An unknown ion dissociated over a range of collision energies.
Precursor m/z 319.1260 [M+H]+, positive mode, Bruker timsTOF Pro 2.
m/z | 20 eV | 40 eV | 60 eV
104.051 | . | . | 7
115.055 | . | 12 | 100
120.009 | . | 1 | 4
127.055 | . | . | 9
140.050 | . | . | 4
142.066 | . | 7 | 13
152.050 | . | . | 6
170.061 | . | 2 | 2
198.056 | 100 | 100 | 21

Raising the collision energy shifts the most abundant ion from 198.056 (C12H8NO2+) to 115.055 (C6H8FO+).
{"formula": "C17H16F2N2O2", "smiles": "O=C(c1ccc(-c2ccccc2)[nH]c1=O)N(CC(F)F)C1CC1"}
